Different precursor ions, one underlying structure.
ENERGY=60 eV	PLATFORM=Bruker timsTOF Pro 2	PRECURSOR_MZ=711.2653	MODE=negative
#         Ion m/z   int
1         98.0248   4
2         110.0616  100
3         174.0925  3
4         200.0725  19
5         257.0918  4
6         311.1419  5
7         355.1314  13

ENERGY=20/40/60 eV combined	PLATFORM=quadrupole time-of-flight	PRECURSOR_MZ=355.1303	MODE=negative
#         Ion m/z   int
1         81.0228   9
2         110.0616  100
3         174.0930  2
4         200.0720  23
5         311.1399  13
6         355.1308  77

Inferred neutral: 356.1363 from 711.2653 as [2M-H]-, 356.1376 from 355.1303 as [M-H]-
Formula: C19H20N2O5
Fragments: from the [M-H]- precursor, 311.1399 C18H19N2O3-, 200.0720 C12H10NO2-, 110.0616 C6H8NO-
Name: 2-methyl-5-({2-[4-(2-oxopyrrolidin-1-yl)phenyl]acetamido}methyl)furan-3-carboxylic acid
Smiles: c1c(CNC(=O)Cc2ccc(N3CCCC3=O)cc2)oc(C)c1C(=O)O
